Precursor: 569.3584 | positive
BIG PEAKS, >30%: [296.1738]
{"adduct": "[2M+Na]+", "formula": "C16H23N3O", "instrument": "Bruker timsTOF Pro 2", "collision_energy": "40 eV", "ccs": "242.5"}
